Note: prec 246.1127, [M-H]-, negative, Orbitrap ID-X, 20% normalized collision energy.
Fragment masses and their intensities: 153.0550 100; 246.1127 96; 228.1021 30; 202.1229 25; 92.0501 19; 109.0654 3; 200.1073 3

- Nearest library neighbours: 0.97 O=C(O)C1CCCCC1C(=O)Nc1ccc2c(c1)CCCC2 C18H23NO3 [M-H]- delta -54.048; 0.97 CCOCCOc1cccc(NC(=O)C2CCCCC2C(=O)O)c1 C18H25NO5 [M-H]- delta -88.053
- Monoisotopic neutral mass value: 247.1208
- Which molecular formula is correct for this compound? C14H17NO3
- Determine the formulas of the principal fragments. 228.1021 C14H14NO2-, 202.1229 C13H16NO-, 153.0550 C8H9O3-
- Substructures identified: carboxylic acid, amide, benzene ring
- SMILES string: O=C(O)C1CCCCC1C(=O)Nc1ccccc1
